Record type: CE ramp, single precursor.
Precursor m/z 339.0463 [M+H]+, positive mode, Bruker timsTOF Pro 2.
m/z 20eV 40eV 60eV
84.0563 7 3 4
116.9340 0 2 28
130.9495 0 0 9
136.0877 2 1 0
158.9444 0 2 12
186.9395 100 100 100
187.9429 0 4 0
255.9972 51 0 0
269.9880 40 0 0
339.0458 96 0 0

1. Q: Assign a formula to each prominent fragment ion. 255.9972 C10H11BrNO2+; 186.9395 C6H4BrO2+; 158.9444 C5H4BrO+; 116.9340 C3H2Br+
2. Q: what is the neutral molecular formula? C13H15BrN4O2
3. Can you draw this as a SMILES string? c1(C(=O)N2CCCC2c2nncn2C)cc(Br)oc1C
